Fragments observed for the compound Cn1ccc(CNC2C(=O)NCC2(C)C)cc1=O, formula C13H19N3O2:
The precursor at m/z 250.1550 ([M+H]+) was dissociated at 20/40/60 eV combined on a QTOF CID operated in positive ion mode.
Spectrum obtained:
250.1559	611
193.1346	999
176.1081	170
138.0793	322
137.0720	85
129.1029	51
124.0751	40
122.0609	71
110.0605	57
109.0768	52
106.0292	27
95.0623	109
94.0658	404
80.0502	38
78.0349	36
